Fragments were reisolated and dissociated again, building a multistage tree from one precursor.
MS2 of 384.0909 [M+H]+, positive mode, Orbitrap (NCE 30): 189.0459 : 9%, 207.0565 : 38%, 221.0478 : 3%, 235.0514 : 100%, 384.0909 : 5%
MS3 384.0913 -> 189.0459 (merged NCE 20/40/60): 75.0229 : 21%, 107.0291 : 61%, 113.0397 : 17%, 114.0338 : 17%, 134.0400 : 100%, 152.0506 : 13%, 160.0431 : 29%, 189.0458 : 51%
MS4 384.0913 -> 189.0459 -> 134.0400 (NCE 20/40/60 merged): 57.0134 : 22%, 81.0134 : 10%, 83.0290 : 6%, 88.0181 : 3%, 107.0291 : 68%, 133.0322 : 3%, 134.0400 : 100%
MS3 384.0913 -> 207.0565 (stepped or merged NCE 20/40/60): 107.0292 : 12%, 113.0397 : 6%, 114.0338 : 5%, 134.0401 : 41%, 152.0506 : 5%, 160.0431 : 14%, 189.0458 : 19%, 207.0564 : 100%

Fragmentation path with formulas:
C20H16ClFN3O2+ -(C10H10ClNO)-> C10H6FN2O+ -(C2HNO)-> C8H5FN+
{"formula": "C20H15ClFN3O2", "smiles": "O=C(c1nn(-c2ccc(F)cc2)ccc1=O)N1CCCc2cc(Cl)ccc21"}
